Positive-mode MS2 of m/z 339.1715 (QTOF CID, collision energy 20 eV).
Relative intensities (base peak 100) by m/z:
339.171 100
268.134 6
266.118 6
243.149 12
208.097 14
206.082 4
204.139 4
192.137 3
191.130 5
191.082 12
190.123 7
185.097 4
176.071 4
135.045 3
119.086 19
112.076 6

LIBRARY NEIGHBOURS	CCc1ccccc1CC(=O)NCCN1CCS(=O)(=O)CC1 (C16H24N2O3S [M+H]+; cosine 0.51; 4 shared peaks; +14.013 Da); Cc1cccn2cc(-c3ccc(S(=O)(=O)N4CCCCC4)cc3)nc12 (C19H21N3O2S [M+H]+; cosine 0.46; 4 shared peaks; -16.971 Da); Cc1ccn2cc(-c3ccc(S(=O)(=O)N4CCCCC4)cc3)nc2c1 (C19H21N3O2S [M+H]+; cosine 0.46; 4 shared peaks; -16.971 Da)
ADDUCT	[M+H]+
FORMULA	C20H22N2O3
SMILES	Cc1ccc(C2CN(Cc3cc(-c4ccco4)on3)CCO2)c(C)c1
